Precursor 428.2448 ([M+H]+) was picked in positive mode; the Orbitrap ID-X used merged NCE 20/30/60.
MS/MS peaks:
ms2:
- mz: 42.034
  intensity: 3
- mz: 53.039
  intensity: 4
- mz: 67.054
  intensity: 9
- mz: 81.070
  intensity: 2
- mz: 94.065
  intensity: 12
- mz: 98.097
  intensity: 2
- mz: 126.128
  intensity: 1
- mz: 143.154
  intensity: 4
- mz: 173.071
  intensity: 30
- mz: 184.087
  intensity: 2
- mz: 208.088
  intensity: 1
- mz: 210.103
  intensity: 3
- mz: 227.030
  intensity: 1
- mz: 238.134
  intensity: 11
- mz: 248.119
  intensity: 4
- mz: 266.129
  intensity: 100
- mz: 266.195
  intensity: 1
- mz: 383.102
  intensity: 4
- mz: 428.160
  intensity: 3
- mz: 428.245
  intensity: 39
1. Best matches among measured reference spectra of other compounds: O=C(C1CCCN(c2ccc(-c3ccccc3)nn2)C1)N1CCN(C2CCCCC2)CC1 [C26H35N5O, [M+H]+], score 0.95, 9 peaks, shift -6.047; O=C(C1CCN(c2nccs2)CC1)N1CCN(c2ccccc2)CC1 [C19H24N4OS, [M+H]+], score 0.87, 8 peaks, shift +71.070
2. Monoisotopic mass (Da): 427.2372
3. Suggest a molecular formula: C26H29N5O
4. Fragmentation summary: 266.129 C16H16N3O+, 173.071 C10H9N2O+, 94.065 C6H8N+
5. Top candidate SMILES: O=C(C1CCCN(c2ccc(-c3ccccc3)nn2)C1)N1CCN(c2ccccc2)CC1
